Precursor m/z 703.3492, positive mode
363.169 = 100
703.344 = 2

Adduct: [2M+Na]+
Neutral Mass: 340.1787
Formula: C20H24N2O3
Fragments: 363.169 C20H24N2NaO3+
Instrument: Bruker timsTOF Pro 2
Collision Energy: 20 eV
Ccs: 267.9
